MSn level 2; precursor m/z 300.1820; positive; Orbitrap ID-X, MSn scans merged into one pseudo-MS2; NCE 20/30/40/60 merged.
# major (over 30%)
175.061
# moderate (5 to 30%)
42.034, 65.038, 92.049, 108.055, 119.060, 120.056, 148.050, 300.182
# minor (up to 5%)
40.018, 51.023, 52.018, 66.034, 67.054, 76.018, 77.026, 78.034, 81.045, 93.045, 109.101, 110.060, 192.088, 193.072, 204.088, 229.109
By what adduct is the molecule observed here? [M+H]+
Exact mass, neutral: 299.1746
Which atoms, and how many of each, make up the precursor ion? C16H22N5O+
Fragmentation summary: 175.061 C8H7N4O+, 148.050 C7H6N3O+, 120.056 C6H6N3+, 92.049 C6H6N+, 65.038 C5H5+
Composition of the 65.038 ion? C5H5+
Which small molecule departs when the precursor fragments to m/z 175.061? C8H15N
Proposed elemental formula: C16H21N5O
Rings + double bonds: 9
Notes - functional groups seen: amide, pyrazole
Proposed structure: Cn1ccc(-c2[nH]ncc2C(=O)NC2CC23CCCCC3)n1
